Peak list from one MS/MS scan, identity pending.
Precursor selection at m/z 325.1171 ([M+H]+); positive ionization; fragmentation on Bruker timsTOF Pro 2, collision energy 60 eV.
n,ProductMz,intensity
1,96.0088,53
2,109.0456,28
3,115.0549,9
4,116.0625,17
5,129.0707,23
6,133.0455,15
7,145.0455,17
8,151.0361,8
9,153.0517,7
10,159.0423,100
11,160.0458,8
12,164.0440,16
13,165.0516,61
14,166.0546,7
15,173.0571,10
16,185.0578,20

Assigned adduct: [M+H]+. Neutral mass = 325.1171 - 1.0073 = 324.1098 Da.
Of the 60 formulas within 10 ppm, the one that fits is C16H15F3N2O2 (+3.9 ppm, RDBE 9).
How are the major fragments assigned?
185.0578 C10H8F3+, loss of C6H8N2O2
173.0571 C9H8F3+, loss of C7H8N2O2
159.0423 C8H6F3+, loss of C8H10N2O2
116.0625 C9H8+, loss of C7H8F3N2O2
96.0088 C4H2NO2+, loss of C12H14F3N
Fragment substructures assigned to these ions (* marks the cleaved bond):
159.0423 *C(*)c1ccc(C(F)(F)F)cc1
96.0088 *C(=O)c1ccon1
Solution: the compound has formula C16H15F3N2O2 and SMILES O=C(c1ccon1)N1CCC(c2ccc(C(F)(F)F)cc2)CC1.
